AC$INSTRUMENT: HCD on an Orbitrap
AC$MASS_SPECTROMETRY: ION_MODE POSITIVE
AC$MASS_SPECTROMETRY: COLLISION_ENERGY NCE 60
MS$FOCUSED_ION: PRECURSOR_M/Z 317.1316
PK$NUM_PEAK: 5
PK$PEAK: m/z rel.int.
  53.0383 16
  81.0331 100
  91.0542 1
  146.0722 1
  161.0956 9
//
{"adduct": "[M+H]+", "neutral_mass": "316.1245", "precursor_ion": "C17H21N2O2S+", "fragments": "161.0956 C11H13O+; 81.0331 C5H5O+; 53.0383 C4H5+", "formula": "C17H20N2O2S", "groups": "amide, benzene ring, furan", "smiles": "CC(C)(C)c1ccc(C(=O)NC(=S)NCc2ccco2)cc1", "name": "N-(4-tert-butylbenzoyl)-N'-(2-furylmethyl)thiourea"}
